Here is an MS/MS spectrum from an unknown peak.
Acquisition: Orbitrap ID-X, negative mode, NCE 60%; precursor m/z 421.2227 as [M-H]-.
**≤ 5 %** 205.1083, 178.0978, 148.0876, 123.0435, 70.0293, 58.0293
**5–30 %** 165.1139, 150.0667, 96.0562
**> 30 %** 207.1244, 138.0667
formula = C24H30N4O3
smiles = CC(=O)Nc1cn[nH]c1C1CCCN(C(=O)Cc2coc3cc(C)c(C(C)C)cc23)C1
